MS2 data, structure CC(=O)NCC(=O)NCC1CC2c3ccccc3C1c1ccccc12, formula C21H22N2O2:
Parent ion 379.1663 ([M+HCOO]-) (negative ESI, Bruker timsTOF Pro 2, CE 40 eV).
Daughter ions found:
peak_list <- data.frame(masses = c(333.1607, 291.1494, 179.0868, 155.0826, 113.0718),
  heights = c(14.0, 100.0, 5.8, 10.2, 37.4))
Ion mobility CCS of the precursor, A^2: 193.2
